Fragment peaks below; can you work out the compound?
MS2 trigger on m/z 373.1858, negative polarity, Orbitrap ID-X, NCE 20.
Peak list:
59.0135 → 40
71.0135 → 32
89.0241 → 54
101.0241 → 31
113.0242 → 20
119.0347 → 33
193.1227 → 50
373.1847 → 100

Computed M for [M-H]-: 373.1858 + 1.0073 = 374.1931
Entry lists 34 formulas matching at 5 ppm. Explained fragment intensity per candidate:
C19H31FO4S +1.0 ppm, 100%
C11H27FN6O7 +1.5 ppm, 92%
C18H30O8 -2.6 ppm, 100%
C14H26N6O6 +4.5 ppm, 100%
Equal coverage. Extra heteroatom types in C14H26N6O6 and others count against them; C18H30O8 stands (-2.6 ppm, RDBE 4).
Breaking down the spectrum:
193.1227 C12H17O2-, loss of a hexose (C6H12O6)
119.0347 C4H7O4-, loss of C14H22O4
113.0242 C5H5O3-, loss of C13H24O5; hexuronic-acid or hexose ring fragment
101.0241 C4H5O3-, loss of C14H24O5
89.0241 C3H5O3-, loss of C15H24O5
71.0135 C3H3O2-, loss of C15H26O6
59.0135 C2H3O2-, loss of C16H26O6; acetate or sugar cross-ring ion
Assign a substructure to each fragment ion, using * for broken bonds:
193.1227 *C1CCC(CC(=O)O)C1CC=CCC
119.0347 *OC(CO)C(O)C(*)O
101.0241 *C(O)C(O)C(*)CO
71.0135 *C(*)CC(=O)O
Identified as CCC=CCC1C(CC(=O)O)CCC1OC1OC(CO)C(O)C(O)C1O (molecular formula C18H30O8).
NP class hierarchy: Fatty acids / Octadecanoids
